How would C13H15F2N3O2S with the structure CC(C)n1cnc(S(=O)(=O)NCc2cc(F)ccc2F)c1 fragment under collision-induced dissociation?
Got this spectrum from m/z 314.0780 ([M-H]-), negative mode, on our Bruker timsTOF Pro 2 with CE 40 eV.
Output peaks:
{113.021, 100} (C6H3F2-)
{93.015, 91} (C6H2F-)
{109.077, 52} (C6H9N2-)
{173.040, 27} (C6H9N2O2S-)
{73.009, 11} (C6H-)
{77.965, 4} (NO2S-)
{158.003, 3} (C4H4N3O2S-)
{129.985, 2} (C3H2N2O2S-)
CCS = 173.5
